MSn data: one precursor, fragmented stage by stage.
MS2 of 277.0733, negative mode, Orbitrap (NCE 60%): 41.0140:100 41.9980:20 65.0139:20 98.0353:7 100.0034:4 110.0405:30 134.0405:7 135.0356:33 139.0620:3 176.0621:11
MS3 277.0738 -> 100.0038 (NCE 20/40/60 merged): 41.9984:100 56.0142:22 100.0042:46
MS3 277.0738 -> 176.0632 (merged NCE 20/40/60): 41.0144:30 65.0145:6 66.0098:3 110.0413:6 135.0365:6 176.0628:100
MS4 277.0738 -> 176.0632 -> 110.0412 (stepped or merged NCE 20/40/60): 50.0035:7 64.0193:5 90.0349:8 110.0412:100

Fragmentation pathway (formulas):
C12H10FN4O3- -(C9H8FN3)-> C3H2NO3-
C12H10FN4O3- -(C3H3NO3)-> C9H7FN3-
- Which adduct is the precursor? [M-H]-
- Formula: C12H11FN4O3
- Identified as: 2-{[1-(4-fluorophenyl)-5-methyl-1H-1,2,4-triazol-3-yl]formamido}acetic acid
- Structure, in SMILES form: Cc1nc(C(=O)NCC(=O)O)nn1-c1ccc(F)cc1
